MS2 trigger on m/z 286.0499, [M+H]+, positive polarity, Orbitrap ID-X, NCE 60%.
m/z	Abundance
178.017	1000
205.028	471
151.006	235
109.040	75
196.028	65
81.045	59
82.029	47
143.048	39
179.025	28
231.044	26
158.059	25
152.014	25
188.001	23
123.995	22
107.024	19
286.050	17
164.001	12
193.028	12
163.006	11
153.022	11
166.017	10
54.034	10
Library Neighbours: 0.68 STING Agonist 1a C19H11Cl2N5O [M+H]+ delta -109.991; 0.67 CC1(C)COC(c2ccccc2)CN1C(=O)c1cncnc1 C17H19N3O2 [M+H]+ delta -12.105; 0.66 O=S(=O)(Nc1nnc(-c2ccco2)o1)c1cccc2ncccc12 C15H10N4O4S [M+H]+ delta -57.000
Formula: C13H8ClN5O
Rdbe: 12
Smiles: c1cc2nc(N)n3nc(-c4ccco4)nc3c2cc1Cl
